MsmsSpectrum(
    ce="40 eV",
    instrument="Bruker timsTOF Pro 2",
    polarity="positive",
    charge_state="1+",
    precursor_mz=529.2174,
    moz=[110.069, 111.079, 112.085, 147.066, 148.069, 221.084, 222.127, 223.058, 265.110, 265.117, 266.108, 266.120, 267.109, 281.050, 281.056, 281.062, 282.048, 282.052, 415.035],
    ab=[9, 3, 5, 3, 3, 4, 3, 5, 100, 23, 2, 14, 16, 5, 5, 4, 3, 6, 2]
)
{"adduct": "[2M+H]+", "formula": "C12H16N4OS", "fragments": "265.110 C12H17N4OS+, 112.085 C5H10N3+", "smiles": "Cc1nnc(Cn2c3c(sc2=O)CCCC3)n1C"}
